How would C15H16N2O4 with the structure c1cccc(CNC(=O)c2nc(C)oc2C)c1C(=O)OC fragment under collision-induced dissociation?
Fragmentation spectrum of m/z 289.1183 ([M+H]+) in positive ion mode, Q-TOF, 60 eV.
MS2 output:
peak_mz	Abund (%)
82.0299	35
91.0555	100
96.0454	3
119.0501	21
124.0404	24
146.0609	3
149.0607	6
